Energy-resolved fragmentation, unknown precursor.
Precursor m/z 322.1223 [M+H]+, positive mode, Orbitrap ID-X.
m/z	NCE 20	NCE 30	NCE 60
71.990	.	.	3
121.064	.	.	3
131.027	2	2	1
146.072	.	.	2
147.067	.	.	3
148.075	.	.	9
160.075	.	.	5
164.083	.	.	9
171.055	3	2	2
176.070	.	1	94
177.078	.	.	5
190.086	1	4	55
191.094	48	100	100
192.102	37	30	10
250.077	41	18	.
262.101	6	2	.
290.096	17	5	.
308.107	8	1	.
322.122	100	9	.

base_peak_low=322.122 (C15H20N3O3S+); base_peak_high=191.094 (C11H13NO2+)
Q: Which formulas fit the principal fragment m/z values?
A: 290.096 C14H16N3O2S+; 192.102 C11H14NO2+; 191.094 C11H13NO2+; 190.086 C11H12NO2+; 176.070 C10H10NO2+
Q: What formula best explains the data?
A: C15H19N3O3S
Q: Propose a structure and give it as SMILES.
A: COCc1nsc(N2CCc3cc(OC)c(OC)cc3C2)n1
